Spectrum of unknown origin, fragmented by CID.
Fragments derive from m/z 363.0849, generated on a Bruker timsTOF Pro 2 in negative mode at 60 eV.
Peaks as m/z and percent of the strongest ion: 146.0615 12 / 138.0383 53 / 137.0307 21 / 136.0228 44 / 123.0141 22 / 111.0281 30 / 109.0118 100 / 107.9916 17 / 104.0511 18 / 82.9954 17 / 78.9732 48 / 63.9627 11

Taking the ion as [M-H]-, the neutral mass is 363.0849 + 1.0073 = 364.0922 Da.
Considering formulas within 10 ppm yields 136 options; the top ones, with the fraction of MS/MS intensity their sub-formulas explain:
C14H21FN2O4S2 -1.4 ppm, 100%
C17H20N2O3S2 +1.8 ppm, 100%
C12H15F3N6O2S -2.1 ppm, 100%
Result: C17H20N2O3S2 (+1.8 ppm, RDBE 9). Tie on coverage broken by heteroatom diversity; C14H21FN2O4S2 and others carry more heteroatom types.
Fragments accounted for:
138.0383 C7H8NS-, loss of C10H11NO3S
136.0228 C7H6NS-, loss of C10H13NO3S
111.0281 C6H7S-, loss of C11H12N2O3S
109.0118 C6H5S-, loss of C11H14N2O3S
78.9732 HNO2S-, loss of C17H18NOS
Q: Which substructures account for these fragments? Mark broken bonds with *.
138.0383 *N1CCc2sccc2C1
136.0228 *N1CCc2sccc2C1
78.9732 *NS(*)(=O)=O
Best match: c1ccc(CS(=O)(=O)NCCC(=O)N2CCc3sccc3C2)cc1 [C17H20N2O3S2]
